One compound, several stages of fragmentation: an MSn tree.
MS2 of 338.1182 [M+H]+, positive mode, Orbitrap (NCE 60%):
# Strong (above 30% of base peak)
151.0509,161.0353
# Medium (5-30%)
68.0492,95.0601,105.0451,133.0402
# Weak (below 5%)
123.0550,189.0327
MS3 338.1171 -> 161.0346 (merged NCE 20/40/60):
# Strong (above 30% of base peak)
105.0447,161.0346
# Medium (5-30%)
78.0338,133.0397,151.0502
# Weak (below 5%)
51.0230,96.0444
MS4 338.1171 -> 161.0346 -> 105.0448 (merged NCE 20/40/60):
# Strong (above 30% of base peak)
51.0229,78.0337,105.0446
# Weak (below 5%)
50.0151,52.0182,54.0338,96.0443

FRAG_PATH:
C15H20N3O4S+ -(C7H15NO2S)-> C8H5N2O2+ -(C2O2)-> C6H5N2+
formula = C15H19N3O4S
smiles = CS(=O)(=O)C1CCCN(C(=O)c2ccc3[nH]c(=O)[nH]c3c2)CC1
